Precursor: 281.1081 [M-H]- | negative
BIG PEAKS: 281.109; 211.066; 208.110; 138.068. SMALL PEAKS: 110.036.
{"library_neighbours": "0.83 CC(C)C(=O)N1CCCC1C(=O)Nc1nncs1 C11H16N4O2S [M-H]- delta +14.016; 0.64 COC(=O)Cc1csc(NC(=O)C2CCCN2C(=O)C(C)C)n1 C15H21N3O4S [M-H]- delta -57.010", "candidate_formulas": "C12H18N4O2S (+1.2 ppm), C11H20ClFN2O3 (+2.6 ppm), C7H13F3N8O (-3.8 ppm), C11H23ClN2O2S (-5.3 ppm); 26 CHNOPSFCl formulas within 10 ppm", "formula": "C12H18N4O2S", "smiles": "CCCC(=O)N1CCCC1C(=O)Nc1nc(C)ns1", "name": "1-butanoyl-N-(3-methyl-1,2,4-thiadiazol-5-yl)pyrrolidine-2-carboxamide", "instrument": "Bruker timsTOF Pro 2", "collision_energy": "20/40/60 eV combined", "ccs": "167.3"}
